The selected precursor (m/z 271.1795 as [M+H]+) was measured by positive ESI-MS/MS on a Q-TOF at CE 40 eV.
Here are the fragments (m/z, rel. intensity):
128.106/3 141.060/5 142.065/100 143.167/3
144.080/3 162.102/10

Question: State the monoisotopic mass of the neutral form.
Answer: 270.1732
Question: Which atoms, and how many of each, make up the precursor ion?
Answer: C17H23N2O+
Question: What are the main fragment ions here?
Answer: 142.065 C10H8N+, 128.106 C7H14NO+
Question: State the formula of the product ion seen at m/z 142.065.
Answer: C10H8N+
Question: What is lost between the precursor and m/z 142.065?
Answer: C7H15NO
Question: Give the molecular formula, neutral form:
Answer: C17H22N2O
Question: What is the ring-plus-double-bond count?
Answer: 8
Question: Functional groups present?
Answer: alcohol, tertiary amine, benzene ring, pyridine, piperidine
Question: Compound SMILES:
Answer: CC1CCN(Cc2cccc3ncccc23)C(CO)C1
Question: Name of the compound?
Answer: rac-[(2R,4S)-4-methyl-1-[(quinolin-5-yl)methyl]piperidin-2-yl]methanol
